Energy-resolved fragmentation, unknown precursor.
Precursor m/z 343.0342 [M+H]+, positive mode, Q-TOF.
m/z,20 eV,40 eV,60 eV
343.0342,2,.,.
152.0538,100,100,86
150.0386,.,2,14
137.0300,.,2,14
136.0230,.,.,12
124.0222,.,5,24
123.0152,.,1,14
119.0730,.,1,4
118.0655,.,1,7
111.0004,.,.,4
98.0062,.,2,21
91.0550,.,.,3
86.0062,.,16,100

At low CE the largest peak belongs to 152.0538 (C8H10NS+); by high CE, 86.0062 (C3H4NS+) is largest.
Question: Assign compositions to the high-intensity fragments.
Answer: 152.0538 C8H10NS+; 150.0386 C8H8NS+; 137.0300 C7H7NS+; 136.0230 C7H6NS+; 124.0222 C6H6NS+; 123.0152 C6H5NS+; 98.0062 C4H4NS+; 86.0062 C3H4NS+
Question: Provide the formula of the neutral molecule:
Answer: C14H15ClN2O2S2
Question: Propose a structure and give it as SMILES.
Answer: O=S(=O)(NC1(c2nccs2)CCCC1)c1ccc(Cl)cc1
